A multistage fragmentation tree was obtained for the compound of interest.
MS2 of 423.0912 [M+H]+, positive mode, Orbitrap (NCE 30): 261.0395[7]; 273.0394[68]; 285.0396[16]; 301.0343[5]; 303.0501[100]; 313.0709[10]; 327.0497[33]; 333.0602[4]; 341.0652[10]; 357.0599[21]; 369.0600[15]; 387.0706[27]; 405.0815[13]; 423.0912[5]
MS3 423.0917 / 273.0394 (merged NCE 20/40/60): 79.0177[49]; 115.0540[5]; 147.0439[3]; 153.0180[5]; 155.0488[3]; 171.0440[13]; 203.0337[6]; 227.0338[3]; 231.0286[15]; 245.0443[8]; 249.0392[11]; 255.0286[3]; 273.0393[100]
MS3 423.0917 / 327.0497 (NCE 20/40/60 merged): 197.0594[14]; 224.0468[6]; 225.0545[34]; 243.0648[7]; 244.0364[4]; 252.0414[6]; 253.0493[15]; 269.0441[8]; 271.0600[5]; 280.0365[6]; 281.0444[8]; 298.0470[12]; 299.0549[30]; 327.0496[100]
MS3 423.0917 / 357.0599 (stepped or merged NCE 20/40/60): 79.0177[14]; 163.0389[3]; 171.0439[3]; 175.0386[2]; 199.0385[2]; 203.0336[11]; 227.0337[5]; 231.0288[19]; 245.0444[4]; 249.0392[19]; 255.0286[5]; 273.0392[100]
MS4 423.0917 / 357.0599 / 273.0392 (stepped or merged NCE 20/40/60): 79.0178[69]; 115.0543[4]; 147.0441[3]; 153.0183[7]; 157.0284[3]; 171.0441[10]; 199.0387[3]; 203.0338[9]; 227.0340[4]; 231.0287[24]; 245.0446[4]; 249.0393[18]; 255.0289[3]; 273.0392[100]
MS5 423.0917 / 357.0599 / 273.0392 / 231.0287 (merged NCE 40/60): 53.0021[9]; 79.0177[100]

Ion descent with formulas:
C19H19O11+, minus C5H10O5 gives C14H9O6+
C19H19O11+, minus C2H8O4 gives C17H11O7+
C19H19O11+, minus CH6O3 gives C18H13O8+, minus C4H4O2 gives C14H9O6+, minus C2H2O gives C12H7O5+
1. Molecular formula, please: C19H18O11
2. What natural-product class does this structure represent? Shikimates and Phenylpropanoids / Xanthones / Plant xanthones
3. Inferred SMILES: OCC1OC(c2c(O)cc(O)c3c(=O)c4cc(O)c(O)cc4oc23)C(O)C(O)C1O
4. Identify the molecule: Isomangiferin
